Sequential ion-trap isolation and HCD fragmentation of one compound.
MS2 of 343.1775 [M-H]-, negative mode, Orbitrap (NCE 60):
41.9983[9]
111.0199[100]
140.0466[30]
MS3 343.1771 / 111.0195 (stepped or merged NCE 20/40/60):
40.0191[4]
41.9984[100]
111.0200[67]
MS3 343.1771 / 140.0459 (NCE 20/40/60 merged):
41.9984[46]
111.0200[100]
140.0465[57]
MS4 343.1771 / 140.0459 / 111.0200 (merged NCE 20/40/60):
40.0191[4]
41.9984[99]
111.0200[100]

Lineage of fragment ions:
C18H23N4O3-, minus C14H20N2O gives C4H3N2O2-
C18H23N4O3-, minus C13H17NO gives C5H6N3O2-, minus CH3N gives C4H3N2O2-
- What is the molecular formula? C18H24N4O3
- Propose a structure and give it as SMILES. C1(=O)NC(=O)C2(CN(C(=O)NC(c3ccc(CC)cc3)C(C)C)C2)N1
